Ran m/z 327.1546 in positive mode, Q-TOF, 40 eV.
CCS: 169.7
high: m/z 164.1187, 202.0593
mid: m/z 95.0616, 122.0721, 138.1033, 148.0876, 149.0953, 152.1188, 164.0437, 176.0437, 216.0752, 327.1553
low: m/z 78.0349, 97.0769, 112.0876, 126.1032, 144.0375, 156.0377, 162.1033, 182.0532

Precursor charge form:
[M+H]+
For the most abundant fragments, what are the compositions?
202.0593 C8H7F3N3+, 176.0437 C6H5F3N3+, 164.1187 C9H14N3+, 138.1033 C7H12N3+, 122.0721 C6H8N3+
The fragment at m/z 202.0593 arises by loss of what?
C6H11N3
Candidate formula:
C14H17F3N6
Does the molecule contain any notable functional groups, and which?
aniline nitrogen; pyrimidine; trifluoromethyl
Suggested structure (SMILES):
n1nc2n(c1C(C)C)CC(Nc1nccc(C(F)(F)F)n1)CC2
